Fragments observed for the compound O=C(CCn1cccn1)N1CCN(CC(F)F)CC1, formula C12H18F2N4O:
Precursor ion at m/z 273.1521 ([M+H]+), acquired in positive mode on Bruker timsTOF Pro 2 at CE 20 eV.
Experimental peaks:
tall [over 30%]: m/z 123.056 / 205.115
medium [5 to 30%]: m/z 151.104 / 162.073 / 273.153
short [up to 5%]: m/z 69.045
